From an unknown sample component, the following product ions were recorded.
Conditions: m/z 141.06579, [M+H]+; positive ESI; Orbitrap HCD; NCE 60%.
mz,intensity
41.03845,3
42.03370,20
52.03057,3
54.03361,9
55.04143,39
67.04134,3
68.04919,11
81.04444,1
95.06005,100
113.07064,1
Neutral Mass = 140.0586
Precursor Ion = C6H9N2O2+
Neutral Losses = CH2O2 (formic acid (or H2O + CO)) to 95.06005
Formula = C6H8N2O2
Smiles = Cn1ccc(CC(=O)O)n1
Name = (1-methyl-1H-pyrazol-3-yl)acetic acid
